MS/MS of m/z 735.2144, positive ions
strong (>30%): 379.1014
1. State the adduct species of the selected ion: [2M+Na]+
2. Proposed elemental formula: C17H16N4O5
3. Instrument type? Bruker timsTOF Pro 2
4. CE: 20/40/60 eV combined
5. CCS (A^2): 250.3
